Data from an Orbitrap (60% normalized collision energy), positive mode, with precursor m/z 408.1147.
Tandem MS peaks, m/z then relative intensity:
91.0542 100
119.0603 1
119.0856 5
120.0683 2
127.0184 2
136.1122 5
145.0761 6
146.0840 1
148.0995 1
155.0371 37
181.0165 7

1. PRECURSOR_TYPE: [M+H]+
2. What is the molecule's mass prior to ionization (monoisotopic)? 407.1070
3. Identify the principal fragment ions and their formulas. 181.0165 C8H6ClN2O+, 155.0371 C7H8ClN2+, 145.0761 C9H9N2+, 136.1122 C9H14N+, 91.0542 C7H7+
4. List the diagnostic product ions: 91.0542 = benzyl/tropylium
5. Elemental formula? C19H22ClN3O3S
6. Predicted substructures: aniline nitrogen, sulfonamide, urea, benzene ring, aryl chloride
7. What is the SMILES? c1cc(NC(=O)NCCCc2ccccc2)cc(N2CCCS2(=O)=O)c1Cl
